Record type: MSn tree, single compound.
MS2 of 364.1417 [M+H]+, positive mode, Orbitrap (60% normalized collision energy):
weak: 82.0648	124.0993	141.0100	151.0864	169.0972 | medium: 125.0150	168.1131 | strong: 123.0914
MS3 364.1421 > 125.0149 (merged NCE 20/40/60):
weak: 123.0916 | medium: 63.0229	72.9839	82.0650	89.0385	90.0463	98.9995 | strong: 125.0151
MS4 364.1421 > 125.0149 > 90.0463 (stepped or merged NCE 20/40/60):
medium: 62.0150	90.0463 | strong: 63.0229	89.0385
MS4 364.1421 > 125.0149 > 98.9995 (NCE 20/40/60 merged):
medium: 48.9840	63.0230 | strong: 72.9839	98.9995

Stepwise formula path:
C18H23ClN3O3+ -(C11H17N3O3)-> C7H6Cl+ -(Cl)-> C7H6+
C18H23ClN3O3+ -(C11H17N3O3)-> C7H6Cl+ -(C2H2)-> C5H4Cl+
Question: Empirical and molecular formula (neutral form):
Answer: C18H22ClN3O3
Question: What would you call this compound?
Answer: 2-(4-chlorophenyl)-2-[2-(1,3,5-trimethyl-1H-pyrazol-4-yl)acetamido]butanoic acid
Question: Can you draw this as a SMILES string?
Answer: CCC(NC(=O)Cc1c(C)nn(C)c1C)(C(=O)O)c1ccc(Cl)cc1
